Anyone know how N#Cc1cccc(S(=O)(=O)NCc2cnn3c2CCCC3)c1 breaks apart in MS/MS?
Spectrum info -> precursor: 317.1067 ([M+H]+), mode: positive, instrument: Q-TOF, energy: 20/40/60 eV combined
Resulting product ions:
# MODERATE
165.9964,150.1030,107.0610,102.0343,81.0452
# MAJOR
317.1075,135.0923,123.0924
CCS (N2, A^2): 167.6
